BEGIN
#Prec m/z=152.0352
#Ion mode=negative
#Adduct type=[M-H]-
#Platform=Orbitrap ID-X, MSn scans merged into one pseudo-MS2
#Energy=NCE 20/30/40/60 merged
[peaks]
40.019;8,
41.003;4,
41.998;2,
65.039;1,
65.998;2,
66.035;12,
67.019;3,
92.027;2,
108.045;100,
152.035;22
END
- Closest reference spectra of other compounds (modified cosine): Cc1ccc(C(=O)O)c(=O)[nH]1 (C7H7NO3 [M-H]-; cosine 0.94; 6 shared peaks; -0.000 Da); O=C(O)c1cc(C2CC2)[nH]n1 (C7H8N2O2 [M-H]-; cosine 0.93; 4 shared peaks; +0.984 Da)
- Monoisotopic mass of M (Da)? 153.0426
- Formula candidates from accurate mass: C5H9F2NS (+0.7 ppm), C7H7NO3 (-0.8 ppm)
- Give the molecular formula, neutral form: C7H7NO3
- Detected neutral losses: CO2 (carbon dioxide) to 108.045
- Tentative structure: C(=O)(O)c1ccc(N)cc1O
- Record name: 4-Aminosalicylic acid
